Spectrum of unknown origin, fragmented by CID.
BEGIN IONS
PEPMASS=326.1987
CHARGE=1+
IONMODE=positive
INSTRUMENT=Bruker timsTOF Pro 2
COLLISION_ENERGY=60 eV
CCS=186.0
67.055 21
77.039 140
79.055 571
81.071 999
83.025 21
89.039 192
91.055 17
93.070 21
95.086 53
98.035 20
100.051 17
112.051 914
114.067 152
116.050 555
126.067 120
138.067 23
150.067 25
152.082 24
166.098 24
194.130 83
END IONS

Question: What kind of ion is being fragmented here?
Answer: [M+H]+
Question: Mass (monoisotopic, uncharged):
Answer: 325.1903
Question: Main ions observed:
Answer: 126.067 C5H8N3O+, 116.050 C8H6N+, 114.067 C4H8N3O+, 112.051 C4H6N3O+, 89.039 C7H5+, 81.071 C6H9+, 79.055 C6H7+, 77.039 C6H5+
Question: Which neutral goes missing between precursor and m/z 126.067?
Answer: C13H16N2
Question: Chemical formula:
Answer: C18H23N5O
Question: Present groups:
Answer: secondary amine; nitrile; benzene ring
Question: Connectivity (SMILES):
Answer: Cn1c(CC2CCCCC2NCc2ccc(C#N)cc2)n[nH]c1=O
